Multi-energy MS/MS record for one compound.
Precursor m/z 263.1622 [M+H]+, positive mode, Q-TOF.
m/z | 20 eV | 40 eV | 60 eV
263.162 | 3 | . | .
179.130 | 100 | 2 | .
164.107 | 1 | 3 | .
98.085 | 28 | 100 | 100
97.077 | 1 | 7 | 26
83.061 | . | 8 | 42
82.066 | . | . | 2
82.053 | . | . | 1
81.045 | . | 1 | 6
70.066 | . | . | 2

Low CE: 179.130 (C9H15N4+) most intense. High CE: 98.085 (C5H10N2+) most intense.
{"fragments": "179.130 C9H15N4+; 98.085 C5H10N2+; 97.077 C5H9N2+; 83.061 C4H7N2+", "formula": "C12H18N6O", "name": "1-methyl-2-(3-methyl-1,2,4-oxadiazol-5-yl)-4-[(1H-pyrazol-3-yl)methyl]piperazine", "smiles": "o1nc(C)nc1C1CN(Cc2cc[nH]n2)CCN1C"}
